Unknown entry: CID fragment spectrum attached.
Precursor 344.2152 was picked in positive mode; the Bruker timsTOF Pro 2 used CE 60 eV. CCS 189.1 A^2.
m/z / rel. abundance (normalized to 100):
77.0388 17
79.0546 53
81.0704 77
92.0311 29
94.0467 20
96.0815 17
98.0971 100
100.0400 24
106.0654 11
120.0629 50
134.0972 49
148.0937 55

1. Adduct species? [M+H]+
2. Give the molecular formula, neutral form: C17H27F2N3O2
3. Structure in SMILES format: CC(C)(C)c1cnc(CCC(=O)NC2CCN(CC(F)F)CC2)o1
